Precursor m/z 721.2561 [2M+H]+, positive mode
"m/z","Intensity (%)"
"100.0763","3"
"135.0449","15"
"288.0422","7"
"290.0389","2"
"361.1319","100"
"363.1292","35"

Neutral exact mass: 360.1241
Write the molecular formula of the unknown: C19H21ClN2O3
Precursor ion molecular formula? C38H43Cl2N4O6+
Main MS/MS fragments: 361.1319 C19H22ClN2O3+, 288.0422 C15H11ClNO3+, 135.0449 C8H7O2+
Anyone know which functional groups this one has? amide; methoxy; benzene ring; aryl chloride
Enter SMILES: CCN(CC)C(=O)c1ccc(NC(=O)c2ccc(OC)cc2)cc1Cl
Which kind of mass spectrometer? Bruker timsTOF Pro 2
Energy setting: 20/40/60 eV combined
Collision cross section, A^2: 267.2
